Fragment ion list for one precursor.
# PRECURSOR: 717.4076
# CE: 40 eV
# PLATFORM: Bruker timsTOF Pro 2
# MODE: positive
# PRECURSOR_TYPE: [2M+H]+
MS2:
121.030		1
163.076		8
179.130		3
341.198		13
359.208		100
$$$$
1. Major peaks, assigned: 359.208 C19H27N4O3+; 341.198 C19H25N4O2+; 163.076 C10H11O2+
2. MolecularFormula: C19H26N4O3
3. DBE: 9
4. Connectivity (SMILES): CC(C)Oc1ccc(C(=O)NCC2CC(c3nncn3C)CC2O)cc1
